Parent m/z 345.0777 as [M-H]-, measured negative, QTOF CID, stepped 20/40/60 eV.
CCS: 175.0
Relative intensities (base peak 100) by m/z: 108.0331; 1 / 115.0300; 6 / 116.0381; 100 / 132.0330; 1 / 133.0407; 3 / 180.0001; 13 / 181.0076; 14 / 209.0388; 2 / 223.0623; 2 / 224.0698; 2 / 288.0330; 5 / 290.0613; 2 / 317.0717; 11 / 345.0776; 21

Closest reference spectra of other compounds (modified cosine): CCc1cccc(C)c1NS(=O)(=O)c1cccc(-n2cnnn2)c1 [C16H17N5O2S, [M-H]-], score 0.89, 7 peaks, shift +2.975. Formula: C14H14N6O3S. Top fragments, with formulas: 181.0076 C7H5N2O2S-. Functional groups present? sulfonamide, benzene ring, pyridine. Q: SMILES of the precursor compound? CCOc1ncccc1NS(=O)(=O)c1cccc(-n2cnnn2)c1.
